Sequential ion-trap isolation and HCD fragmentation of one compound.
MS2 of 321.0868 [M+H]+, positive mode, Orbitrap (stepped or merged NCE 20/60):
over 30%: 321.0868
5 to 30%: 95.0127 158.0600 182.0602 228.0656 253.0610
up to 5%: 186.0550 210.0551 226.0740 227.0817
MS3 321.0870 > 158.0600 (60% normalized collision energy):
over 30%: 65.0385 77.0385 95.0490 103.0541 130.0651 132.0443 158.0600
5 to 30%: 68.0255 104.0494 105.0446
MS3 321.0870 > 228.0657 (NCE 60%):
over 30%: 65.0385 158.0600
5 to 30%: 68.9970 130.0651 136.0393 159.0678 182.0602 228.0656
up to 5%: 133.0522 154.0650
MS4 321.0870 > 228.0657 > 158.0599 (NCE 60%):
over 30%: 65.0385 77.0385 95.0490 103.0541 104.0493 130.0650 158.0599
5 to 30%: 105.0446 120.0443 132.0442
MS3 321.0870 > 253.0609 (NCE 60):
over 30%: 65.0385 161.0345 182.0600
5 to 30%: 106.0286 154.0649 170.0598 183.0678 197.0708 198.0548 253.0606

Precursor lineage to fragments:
C18H13N2O4+ -(C8H5NO3)-> C10H8NO+
C18H13N2O4+ -(C4H4O)-> C14H9N2O3+
Formula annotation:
C18H12N2O4
Propose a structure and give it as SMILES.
c1cc(NC(=O)c2ccco2)cc(O)c1-c1nc2ccccc2o1
